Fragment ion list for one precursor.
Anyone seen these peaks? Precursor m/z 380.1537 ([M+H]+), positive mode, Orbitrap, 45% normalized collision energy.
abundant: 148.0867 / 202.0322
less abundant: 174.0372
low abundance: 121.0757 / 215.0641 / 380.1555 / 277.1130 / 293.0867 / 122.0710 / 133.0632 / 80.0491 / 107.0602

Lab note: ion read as [M+H]+, so M = 380.1537 - 1.0073 = 379.1464 Da.
5 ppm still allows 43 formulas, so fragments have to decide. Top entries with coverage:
C20H21N5OS -0.7 ppm, 100%
C14H20F3N5O4 -0.8 ppm, 100%
C15H24F2N3O4P -2.2 ppm, 100%
Fragment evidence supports C20H21N5OS and C14H20F3N5O4 equally; accepted formula C20H21N5OS at -0.7 ppm with RDBE 13.
Can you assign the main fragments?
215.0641 C12H11N2S+, loss of C8H11N3O
202.0322 C11H8NOS+, loss of C9H14N4
174.0372 C10H8NS+, loss of C10H14N4O
148.0867 C8H10N3+, loss of C12H12N2OS
121.0757 C7H9N2+, loss of C13H13N3OS
Substructures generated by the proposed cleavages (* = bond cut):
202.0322 *C(=O)c1sc(-c2ccccc2)nc1C
174.0372 *c1sc(-c2ccccc2)nc1C
148.0867 *C1CN(c2ccc(C)nn2)C1
Match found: C20H21N5OS / Cc1ccc(N2CC(N(C)C(=O)c3sc(-c4ccccc4)nc3C)C2)nn1
